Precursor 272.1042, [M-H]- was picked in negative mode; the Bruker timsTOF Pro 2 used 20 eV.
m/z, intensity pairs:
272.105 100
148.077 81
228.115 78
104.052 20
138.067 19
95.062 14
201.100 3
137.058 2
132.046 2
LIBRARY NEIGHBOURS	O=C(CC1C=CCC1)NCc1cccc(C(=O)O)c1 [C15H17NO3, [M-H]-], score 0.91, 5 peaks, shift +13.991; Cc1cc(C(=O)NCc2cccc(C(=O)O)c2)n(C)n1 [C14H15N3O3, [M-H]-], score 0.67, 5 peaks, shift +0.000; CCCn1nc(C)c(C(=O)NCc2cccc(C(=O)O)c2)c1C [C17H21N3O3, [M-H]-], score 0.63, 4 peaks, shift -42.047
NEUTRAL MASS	273.1113
FORMULA	C14H15N3O3
SMILES	Cc1cnn(CC(=O)NCc2ccc(C(=O)O)cc2)c1
